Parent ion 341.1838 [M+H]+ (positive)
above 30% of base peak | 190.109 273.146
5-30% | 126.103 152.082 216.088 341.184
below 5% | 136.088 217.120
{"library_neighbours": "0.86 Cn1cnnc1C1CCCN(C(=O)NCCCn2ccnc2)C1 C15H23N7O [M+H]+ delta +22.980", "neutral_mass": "340.1760", "formula": "C16H20N8O", "smiles": "Cc1cc(C)nc(-n2nccc2NC(=O)NCCCn2ccnc2)n1", "instrument": "Bruker timsTOF Pro 2", "collision_energy": "20 eV", "ccs": "175.2"}
